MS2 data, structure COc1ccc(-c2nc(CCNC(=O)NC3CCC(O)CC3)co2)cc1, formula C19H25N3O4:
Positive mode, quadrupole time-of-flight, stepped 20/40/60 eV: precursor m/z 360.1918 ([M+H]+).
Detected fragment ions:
245.093|100 C13H13N2O3+
135.045|48
190.087|45 C11H12NO2+
219.113|43 C12H15N2O2+
202.087|20 C12H12NO2+
134.061|20 C8H8NO+
360.193|15 C19H26N3O4+
174.092|9 C11H12NO+
147.080|8
133.066|3
160.076|3 C10H10NO+
91.055|3 C7H7+
